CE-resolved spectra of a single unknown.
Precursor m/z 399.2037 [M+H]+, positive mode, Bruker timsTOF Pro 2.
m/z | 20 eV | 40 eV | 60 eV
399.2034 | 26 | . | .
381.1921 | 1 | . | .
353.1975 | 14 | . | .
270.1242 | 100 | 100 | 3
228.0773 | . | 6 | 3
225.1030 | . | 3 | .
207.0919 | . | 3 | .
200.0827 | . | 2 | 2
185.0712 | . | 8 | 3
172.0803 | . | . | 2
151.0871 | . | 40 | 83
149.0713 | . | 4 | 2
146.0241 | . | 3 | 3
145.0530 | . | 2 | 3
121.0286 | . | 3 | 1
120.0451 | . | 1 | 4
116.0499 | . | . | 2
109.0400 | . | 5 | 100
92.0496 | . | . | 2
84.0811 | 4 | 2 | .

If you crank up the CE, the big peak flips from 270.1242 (C15H16N3O2+) to 109.0400 (C5H5N2O+).
Fragments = 353.1975 C20H25N4O2+; 270.1242 C15H16N3O2+; 151.0871 C8H11N2O+; 109.0400 C5H5N2O+
Formula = C21H26N4O4
Smiles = Cc1nn(C(C)C)cc1C(=O)Nc1cccc(C(=O)N2CCCCC2C(=O)O)c1
Name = 1-{3-[3-methyl-1-(propan-2-yl)-1H-pyrazole-4-amido]benzoyl}piperidine-2-carboxylic acid
